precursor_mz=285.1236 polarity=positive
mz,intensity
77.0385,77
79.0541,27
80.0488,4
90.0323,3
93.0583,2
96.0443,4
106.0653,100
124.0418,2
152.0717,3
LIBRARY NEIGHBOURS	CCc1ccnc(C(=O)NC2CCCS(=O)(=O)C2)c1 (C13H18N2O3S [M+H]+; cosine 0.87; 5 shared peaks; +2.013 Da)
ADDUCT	[M+H]+
CANDIDATE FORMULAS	C16H16N2O3 (+0.8 ppm), C9H22ClN4O2P (-2.0 ppm), C11H22FO5P (-9.0 ppm), C14H15F3N2O (+9.4 ppm); 32 CHNOPSFCl formulas within 10 ppm
FORMULA	C16H16N2O3
PRECURSOR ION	C16H17N2O3+
DIAGNOSTIC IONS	77.0385 = phenyl
RDBE	10
SMILES	O=C(CNc1ccccc1)Nc1cccc2c1OCCO2
INSTRUMENT	Bruker timsTOF Pro 2
COLLISION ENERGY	60 eV
CCS	166.9
